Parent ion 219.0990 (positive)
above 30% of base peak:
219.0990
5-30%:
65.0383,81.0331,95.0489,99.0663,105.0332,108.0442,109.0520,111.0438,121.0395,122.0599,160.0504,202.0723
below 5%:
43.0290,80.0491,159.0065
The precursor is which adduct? [M+H]+. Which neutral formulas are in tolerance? C9H10N6O (+0.5 ppm), C9H18N2S2 (+2.7 ppm), C14H12F2 (+4.7 ppm); 5 CHNOPSFCl formulas within 5 ppm. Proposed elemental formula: C9H10N6O. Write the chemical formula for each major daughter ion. 202.0723 C9H8N5O+; 121.0395 C6H5N2O+; 65.0383 C5H5+. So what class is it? 1-hydroxy-2-unsubstituted benzenoids. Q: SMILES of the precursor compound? Nc1n[nH]c(N)c1N=Nc1ccc(O)cc1. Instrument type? Orbitrap ID-X. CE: NCE 20/30/60 merged.
